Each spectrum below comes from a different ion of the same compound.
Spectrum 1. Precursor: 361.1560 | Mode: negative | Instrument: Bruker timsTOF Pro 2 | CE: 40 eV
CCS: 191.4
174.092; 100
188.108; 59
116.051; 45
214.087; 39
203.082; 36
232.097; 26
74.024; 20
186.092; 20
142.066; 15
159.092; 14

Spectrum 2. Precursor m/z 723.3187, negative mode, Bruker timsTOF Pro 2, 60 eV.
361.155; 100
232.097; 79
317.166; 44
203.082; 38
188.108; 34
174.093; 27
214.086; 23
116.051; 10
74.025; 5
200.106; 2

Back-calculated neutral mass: 362.1633 from 361.1560 as [M-H]-; 362.1630 from 723.3187 as [2M-H]-.
1. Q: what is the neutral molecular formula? C22H22N2O3
2. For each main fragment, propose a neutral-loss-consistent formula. from the [M-H]- precursor, 214.087 C13H12NO2-, 203.082 C11H11N2O2-, 188.108 C12H14NO-, 174.092 C11H12NO-, 116.051 C8H6N-
3. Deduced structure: c1(CC(NC(=O)C2CCc3ccccc3C2)C(=O)O)c[nH]c2ccccc12
